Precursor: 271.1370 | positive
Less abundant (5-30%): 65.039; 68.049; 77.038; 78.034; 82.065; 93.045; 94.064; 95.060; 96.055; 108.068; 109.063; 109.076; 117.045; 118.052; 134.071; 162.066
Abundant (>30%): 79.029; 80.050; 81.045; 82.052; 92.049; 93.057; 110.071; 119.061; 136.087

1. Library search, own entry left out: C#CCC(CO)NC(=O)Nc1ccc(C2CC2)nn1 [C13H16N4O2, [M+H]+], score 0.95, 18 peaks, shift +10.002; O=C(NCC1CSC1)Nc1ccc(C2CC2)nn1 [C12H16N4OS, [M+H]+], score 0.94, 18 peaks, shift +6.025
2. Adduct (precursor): [M+H]+
3. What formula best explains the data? C12H16F2N4O
4. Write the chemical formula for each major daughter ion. 136.087 C7H10N3+, 134.071 C7H8N3+, 119.061 C7H7N2+, 117.045 C7H5N2+, 108.068 C6H8N2+, 93.045 C5H5N2+, 81.045 C4H5N2+, 79.029 C4H3N2+
5. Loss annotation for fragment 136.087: C5H7F2NO
6. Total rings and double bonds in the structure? 6
7. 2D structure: c1(C2CC2)ccc(NC(=O)NC(C)C(C)(F)F)nn1
8. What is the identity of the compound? 1-(6-cyclopropylpyridazin-3-yl)-3-(3,3-difluorobutan-2-yl)urea
9. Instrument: Bruker timsTOF Pro 2
10. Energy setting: 60 eV
11. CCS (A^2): 163.0
